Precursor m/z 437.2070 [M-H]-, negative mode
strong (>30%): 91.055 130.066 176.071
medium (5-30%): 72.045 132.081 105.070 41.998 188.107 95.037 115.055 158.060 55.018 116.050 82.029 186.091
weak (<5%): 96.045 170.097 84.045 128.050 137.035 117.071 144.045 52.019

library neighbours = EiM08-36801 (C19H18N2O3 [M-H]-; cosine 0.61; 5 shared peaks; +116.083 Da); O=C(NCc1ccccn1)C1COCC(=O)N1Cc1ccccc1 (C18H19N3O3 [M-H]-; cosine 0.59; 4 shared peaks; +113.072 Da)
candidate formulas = C16H35ClF3N4O2P (+1.0 ppm), C14H31F4N6O3P (+2.6 ppm), C25H30N2O5 (-2.7 ppm), C19H33F6O2P (+4.7 ppm); 70 CHNOPSFCl formulas within 5 ppm
formula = C25H30N2O5
precursor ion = C25H29N2O5-
fragments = 176.071 C10H10NO2-; 132.081 C9H10N-; 130.066 C9H8N-; 91.055 C7H7-; 72.045 C3H6NO-
diagnostic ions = 41.998 = cyanate
name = quinapril
smiles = CCOC(=O)C(CCc1ccccc1)NC(C)C(=O)N1Cc2ccccc2CC1C(=O)O
instrument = Orbitrap ID-X
collision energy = NCE 60%
